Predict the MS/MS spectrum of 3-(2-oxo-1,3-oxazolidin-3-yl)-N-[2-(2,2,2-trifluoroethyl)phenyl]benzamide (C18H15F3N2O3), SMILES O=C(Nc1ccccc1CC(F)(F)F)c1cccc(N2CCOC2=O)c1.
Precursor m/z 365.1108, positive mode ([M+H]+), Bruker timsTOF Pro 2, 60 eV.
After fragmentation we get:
#MZ	Intensity	annotation
77.0395	0.193
79.0551	0.214
90.0345	0.071
91.0548	1.000	C7H7+
105.0342	0.161
106.0657	0.508	C7H8N+
109.0453	0.084
116.0503	0.170
117.0579	0.544
118.0652	0.218	C8H8N+
127.0365	0.072
132.0449	0.078	C8H6NO+
134.0607	0.284
154.0469	0.067
162.0558	0.480
190.0523	0.358
